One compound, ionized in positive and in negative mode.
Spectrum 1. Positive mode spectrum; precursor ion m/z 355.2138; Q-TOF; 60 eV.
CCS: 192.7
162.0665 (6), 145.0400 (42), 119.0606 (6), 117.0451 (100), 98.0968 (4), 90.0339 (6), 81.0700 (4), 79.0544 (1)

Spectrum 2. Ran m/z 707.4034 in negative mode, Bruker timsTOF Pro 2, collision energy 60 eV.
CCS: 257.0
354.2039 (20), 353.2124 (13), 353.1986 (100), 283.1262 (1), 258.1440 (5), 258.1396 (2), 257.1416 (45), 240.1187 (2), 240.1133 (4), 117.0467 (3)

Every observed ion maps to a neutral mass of 354.2065 from 355.2138 as [M+H]+; 354.2053 from 707.4034 as [2M-H]-.
Q: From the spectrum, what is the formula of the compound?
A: C20H26N4O2
Q: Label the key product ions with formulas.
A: from the [M+H]+ precursor, 162.0665 C8H8N3O+; 145.0400 C8H5N2O+; 119.0606 C7H7N2+; 117.0451 C7H5N2+; 90.0339 C6H4N+
Q: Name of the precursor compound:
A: rac-N-[(1R,2R)-2-[2-(1-methylcyclopropyl)acetamido]cyclohexyl]-1H-pyrrolo[3,2-b]pyridine-6-carboxamide
Q: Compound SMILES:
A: CC1(CC(=O)NC2CCCCC2NC(=O)c2cnc3cc[nH]c3c2)CC1
